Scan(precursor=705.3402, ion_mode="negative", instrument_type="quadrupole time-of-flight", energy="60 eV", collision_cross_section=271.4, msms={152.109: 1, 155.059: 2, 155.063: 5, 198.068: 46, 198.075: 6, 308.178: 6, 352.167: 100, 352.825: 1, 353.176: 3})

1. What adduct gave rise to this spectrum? [2M-H]-
2. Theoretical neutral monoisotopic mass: 353.1739
3. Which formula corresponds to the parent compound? C20H23N3O3
4. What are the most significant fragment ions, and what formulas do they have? 352.167 C20H22N3O3-; 308.178 C19H22N3O-; 198.068 C11H8N3O-; 155.063 C10H7N2-
5. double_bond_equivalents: 11
6. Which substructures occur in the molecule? carboxylic acid, amide, pyridine
7. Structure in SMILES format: O=C(NC1CCCCCCC1C(=O)O)c1ccc(-c2ccccn2)nc1
